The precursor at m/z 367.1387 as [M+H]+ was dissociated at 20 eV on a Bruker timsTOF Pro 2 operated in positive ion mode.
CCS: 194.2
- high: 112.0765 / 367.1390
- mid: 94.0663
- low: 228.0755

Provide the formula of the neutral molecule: C17H17F3N4O2
Neutral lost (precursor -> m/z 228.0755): C7H9NO2
Hydrogen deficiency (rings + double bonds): 10
Enter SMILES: O=C(Nc1cnn(-c2ccc(C(F)(F)F)cc2)c1)C1CC2OCCC2N1
